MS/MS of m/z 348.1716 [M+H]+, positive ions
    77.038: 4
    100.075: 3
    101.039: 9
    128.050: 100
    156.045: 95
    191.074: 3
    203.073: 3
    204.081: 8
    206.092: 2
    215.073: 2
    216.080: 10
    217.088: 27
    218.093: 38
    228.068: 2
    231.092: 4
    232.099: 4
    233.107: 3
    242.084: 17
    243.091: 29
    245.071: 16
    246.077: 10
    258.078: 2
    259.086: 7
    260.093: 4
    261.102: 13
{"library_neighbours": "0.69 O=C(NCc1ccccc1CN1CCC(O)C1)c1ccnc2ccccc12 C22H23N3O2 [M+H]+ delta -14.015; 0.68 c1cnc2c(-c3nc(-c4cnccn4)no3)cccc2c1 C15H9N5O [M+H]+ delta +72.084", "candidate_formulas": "C10H24ClF2N7O2 (-1.4 ppm), C21H21N3O2 (+2.7 ppm), C16H21F4N3O (+6.5 ppm), C9H27FN7O2PS (-7.3 ppm), C11H25N9S2 (-9.0 ppm); 51 CHNOPSFCl formulas within 10 ppm", "formula": "C21H21N3O2", "smiles": "O=C(Nc1cccc(CN2CCOCC2)c1)c1cccc2cccnc12", "name": "N-{3-[(morpholin-4-yl)methyl]phenyl}quinoline-8-carboxamide", "instrument": "Bruker timsTOF Pro 2", "collision_energy": "60 eV", "ccs": "188.0"}
